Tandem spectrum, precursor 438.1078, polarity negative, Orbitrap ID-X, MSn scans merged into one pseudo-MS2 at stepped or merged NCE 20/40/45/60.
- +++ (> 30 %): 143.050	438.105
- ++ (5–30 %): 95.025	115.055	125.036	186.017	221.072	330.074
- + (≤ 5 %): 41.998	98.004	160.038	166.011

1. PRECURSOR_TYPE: [M-H]-
2. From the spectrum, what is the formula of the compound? C23H16F3N3O3
3. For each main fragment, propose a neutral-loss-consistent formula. 221.072 C14H9N2O-, 186.017 C8H3F3NO-, 160.038 C7H5F3N-, 143.050 C10H7O-, 125.036 C5H5N2O2-, 115.055 C9H7-, 98.004 C7N-, 95.025 C4H3N2O-
4. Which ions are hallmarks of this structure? 41.998 = cyanate
5. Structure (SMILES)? O=C(Nc1cccc(C(F)(F)F)c1)c1cccc2cc(Oc3cc(CO)ncn3)ccc12
